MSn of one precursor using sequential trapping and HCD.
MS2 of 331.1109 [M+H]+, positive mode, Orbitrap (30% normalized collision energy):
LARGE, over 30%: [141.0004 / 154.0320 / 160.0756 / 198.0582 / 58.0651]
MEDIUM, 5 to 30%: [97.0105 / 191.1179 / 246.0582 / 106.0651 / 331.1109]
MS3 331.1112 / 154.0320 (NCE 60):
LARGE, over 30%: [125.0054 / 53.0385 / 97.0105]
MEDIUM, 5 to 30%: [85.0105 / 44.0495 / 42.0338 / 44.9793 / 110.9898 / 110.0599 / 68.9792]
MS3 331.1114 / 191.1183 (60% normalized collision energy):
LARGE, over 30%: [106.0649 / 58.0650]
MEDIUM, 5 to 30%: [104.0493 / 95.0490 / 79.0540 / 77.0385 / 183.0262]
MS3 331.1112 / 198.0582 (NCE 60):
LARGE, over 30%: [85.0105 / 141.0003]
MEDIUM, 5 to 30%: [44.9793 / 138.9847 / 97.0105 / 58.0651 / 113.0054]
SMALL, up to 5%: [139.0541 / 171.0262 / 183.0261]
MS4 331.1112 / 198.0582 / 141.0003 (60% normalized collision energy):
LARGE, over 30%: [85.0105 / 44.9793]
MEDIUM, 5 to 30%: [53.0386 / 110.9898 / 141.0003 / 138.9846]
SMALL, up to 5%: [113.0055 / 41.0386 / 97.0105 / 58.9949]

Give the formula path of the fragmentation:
C17H19N2O3S+, minus C10H11NO2 gives C7H8NOS+
C17H19N2O3S+, minus C6H4O2S gives C11H15N2O+
C17H19N2O3S+, minus C8H7NO gives C9H12NO2S+, minus C3H7N gives C6H5O2S+
What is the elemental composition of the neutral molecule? C17H18N2O3S
Proposed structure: CN(Cc1ccsc1C(=O)O)C1CCN(c2ccccc2)C1=O
